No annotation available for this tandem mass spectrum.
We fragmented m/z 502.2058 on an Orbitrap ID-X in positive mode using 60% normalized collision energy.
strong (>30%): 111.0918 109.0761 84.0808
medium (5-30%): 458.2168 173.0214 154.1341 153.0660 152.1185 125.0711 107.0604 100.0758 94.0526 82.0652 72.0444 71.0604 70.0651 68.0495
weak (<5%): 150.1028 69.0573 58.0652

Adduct [M+H]+ -> M = 502.2058 - 1.0073 = 501.1985 Da
Elemental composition C25H26F3N5O3 (-0.5 ppm, RDBE 14), picked from 138 formulas within 5 ppm.
Reading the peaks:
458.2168 C24H27F3N5O+, loss of carbon dioxide (CO2)
173.0214 C8H4F3O+, loss of C17H23N5O2
152.1185 C8H14N3+, loss of C17H13F3N2O3
150.1028 C8H12N3+, loss of C17H15F3N2O3
Cleavage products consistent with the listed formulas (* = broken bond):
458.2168 *Cc1c(N(C)C)nc(Cc2ccc(NC(=O)c3ccc(C(F)(F)F)cc3)cc2)nc1N(C)C
173.0214 *C(=O)c1ccc(C(F)(F)F)cc1
ID: c1cc(C(=O)Nc2ccc(Cc3nc(N(C)C)c(CC(=O)O)c(N(C)C)n3)cc2)ccc1C(F)(F)F  FORMULA: C25H26F3N5O3
